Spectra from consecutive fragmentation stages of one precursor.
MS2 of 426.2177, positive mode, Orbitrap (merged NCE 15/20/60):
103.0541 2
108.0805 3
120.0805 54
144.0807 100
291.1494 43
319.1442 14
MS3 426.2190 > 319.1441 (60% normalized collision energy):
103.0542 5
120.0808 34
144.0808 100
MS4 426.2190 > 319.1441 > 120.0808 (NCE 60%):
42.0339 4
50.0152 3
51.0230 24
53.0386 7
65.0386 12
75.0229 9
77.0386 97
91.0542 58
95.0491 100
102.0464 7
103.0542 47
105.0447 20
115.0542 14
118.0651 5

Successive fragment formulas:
C27H28N3O2+ -(C7H9N)-> C20H19N2O2+ -(C12H9NO2)-> C8H10N+
Adduct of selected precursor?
[M+H]+
Which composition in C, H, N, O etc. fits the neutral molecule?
C27H27N3O2
Structure, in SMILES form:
C(C(=O)NC(Cc1ccccc1)C(=O)N(C)c1ccccc1)c1c(C)[nH]c2ccccc12
Annotated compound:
pf74
